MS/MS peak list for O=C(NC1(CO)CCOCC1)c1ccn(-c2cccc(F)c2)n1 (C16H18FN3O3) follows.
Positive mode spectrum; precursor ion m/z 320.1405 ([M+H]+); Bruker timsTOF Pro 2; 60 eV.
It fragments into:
Ion m/z|Relative intensity (%)|Annotation
95.0302|5|C6H4F+
107.0301|11|
114.0345|7|
134.0409|62|
141.0454|13|
160.0440|30|C9H5FN2+
189.0468|100|C10H6FN2O+
